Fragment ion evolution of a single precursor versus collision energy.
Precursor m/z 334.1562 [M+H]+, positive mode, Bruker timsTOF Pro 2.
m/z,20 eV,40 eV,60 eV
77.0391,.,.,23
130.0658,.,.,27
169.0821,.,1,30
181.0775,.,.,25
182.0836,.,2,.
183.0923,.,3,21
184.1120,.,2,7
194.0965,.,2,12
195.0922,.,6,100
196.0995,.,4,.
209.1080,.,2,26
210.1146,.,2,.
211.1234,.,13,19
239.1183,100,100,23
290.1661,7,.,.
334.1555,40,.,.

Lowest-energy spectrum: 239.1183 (C15H15N2O+) on top. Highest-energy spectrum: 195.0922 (C13H11N2+) on top.
Major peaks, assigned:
239.1183 C15H15N2O+; 211.1234 C14H15N2+; 209.1080 C14H13N2+; 195.0922 C13H11N2+; 194.0965 C14H12N+; 183.0923 C12H11N2+; 181.0775 C12H9N2+; 77.0391 C6H5+
Which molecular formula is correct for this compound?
C20H19N3O2
Structure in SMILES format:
O=C(Oc1cccnc1)c1nn(-c2ccccc2)c2c1CCCCC2
